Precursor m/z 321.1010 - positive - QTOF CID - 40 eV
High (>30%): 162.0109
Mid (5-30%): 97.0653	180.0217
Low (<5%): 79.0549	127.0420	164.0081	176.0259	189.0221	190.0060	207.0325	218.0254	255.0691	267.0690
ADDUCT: [M+H]+
NEUTRAL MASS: 320.0928
PRECURSOR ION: C16H18ClN2O3+
FRAGMENTS: 255.0691 C15H12ClN2+, 190.0060 C10H5ClNO+, 162.0109 C9H5ClN+, 97.0653 C6H9O+
FORMULA: C16H17ClN2O3
RDBE: 9
GROUPS: amide; alcohol; benzene ring; pyridine; aryl chloride
SMILES: O=C(NCC1(O)CCOCC1)c1ccc2ccc(Cl)cc2n1
